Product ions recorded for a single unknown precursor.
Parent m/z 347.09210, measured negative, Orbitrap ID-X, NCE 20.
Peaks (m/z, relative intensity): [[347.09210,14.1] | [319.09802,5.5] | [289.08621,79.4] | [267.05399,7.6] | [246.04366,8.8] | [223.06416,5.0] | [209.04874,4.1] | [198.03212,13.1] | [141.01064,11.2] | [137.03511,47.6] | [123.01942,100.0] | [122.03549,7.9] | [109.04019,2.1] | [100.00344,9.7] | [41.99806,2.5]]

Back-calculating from [M-H]-, 347.09210 + 1.0073 yields a neutral mass of 348.0994 Da.
Accurate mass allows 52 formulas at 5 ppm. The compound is C16H17ClN4O3 (+1.3 ppm, 10 rings plus double bonds).
Fragment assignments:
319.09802 C15H16ClN4O2-, loss of carbon monoxide (CO)
289.08621 C14H14ClN4O-, loss of C2H2O2
267.05399 C12H12ClN2O3-, loss of C4H4N2
198.03212 C9H9ClNO2-, loss of C7H7N3O
141.01064 C7H6ClO-, loss of C9H10N4O2
123.01942 C5H3N2O2-, loss of C11H13ClN2O
122.03549 C5H4N3O-, loss of C11H12ClNO2
Taken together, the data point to c1nccnc1C(=O)NCCNC(=O)COc1ccc(Cl)c(C)c1 (C16H17ClN4O3).
